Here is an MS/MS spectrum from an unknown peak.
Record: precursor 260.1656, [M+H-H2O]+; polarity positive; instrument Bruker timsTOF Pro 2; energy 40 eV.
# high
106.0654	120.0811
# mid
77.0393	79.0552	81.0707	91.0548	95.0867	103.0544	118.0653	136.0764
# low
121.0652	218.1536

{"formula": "C16H23NO3", "smiles": "O=C(CC1(O)CCCCC1)Nc1ccc(CCO)cc1"}
